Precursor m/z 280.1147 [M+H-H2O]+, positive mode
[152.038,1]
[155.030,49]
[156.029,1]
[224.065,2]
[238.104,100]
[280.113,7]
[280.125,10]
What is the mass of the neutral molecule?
297.1176
Top-ranked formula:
C15H17F2NO3
Assigned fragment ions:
238.104 C13H14F2NO+; 155.030 C8H5F2O+
Structure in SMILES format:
O=C(O)CC1CCCCN1C(=O)c1ccc(C(F)F)cc1
Structure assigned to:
2-{1-[4-(difluoromethyl)benzoyl]piperidin-2-yl}acetic acid
Instrument:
Bruker timsTOF Pro 2
Collision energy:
20 eV
CCS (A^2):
160.7
